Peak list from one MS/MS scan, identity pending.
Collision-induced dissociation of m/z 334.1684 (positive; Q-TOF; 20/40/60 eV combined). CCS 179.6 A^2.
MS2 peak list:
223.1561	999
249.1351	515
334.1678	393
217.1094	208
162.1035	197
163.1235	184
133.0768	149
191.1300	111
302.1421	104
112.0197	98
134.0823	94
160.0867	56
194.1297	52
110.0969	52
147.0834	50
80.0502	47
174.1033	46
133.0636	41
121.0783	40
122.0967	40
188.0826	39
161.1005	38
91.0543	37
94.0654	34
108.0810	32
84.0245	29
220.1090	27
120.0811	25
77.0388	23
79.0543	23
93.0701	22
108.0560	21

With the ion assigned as [M+H]+, the free molecule has mass 334.1684 - 1.0073 = 333.1611.
Entry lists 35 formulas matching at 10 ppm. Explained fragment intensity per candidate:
C17H24N3O2P +1.5 ppm, 79%
C14H25FN3O3P -1.9 ppm, 93%
C16H20FN5O2 +3.1 ppm, 95%
C11H21ClFN9 +5.6 ppm, 89%
C15H24FNO6 +7.1 ppm, 80%
Fragment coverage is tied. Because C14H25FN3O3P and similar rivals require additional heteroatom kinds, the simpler C16H20FN5O2 is chosen (+3.1 ppm; RDBE 9).
Fragment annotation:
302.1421 C15H17FN5O+, loss of methanol (CH4O)
249.1351 C12H17N4O2+, loss of C4H4FN
163.1235 C10H15N2+, loss of C6H6FN3O2
160.0867 C9H10N3+, loss of C7H11FN2O2
112.0197 C5H3FNO+, loss of C11H18N4O
It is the C16H20FN5O2 compound drawn as COCc1n[nH]c(C2CN(C(=O)c3cc(F)c[nH]3)CC2C2CC2)n1.
